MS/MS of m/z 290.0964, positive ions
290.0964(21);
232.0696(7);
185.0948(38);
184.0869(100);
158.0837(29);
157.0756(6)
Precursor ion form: [M+H-H2O]+
Formulas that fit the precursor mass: C14H17N3O3S (+2.0 ppm), C19H14FNO2 (-3.8 ppm), C11H21ClF3NOS (+4.0 ppm); 25 CHNOPSFCl formulas within 5 ppm
Formula: C14H17N3O3S
Determine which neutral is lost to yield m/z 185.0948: C3H5O2S
Translate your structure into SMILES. O=S(=O)(NCC(O)c1ccc(-n2cccn2)cc1)C1CC1
MS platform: Orbitrap ID-X
Collision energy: NCE 30
